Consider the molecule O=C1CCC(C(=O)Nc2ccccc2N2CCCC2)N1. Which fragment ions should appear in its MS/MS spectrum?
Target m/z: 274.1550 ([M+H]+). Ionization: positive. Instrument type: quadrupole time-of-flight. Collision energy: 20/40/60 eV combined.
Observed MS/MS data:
strong (>30%): 274.155 [C15H20N3O2+] 84.045 [C4H6NO+] 163.123 [C10H15N2+]
medium (5-30%): 173.108 [C11H13N2+] 256.145 [C15H18N3O+] 161.107 [C10H13N2+] 121.076 [C7H9N2+] 119.061 [C7H7N2+] 159.091 [C10H11N2+] 131.060 [C8H7N2+] 132.069 [C8H8N2+]
weak (<5%): 94.065 [C6H8N+] 146.097 [C10H12N+] 108.069 [C6H8N2+] 239.119 [C15H15N2O+] 145.076 [C9H9N2+] 172.100 [C11H12N2+]
Collision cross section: 165.1
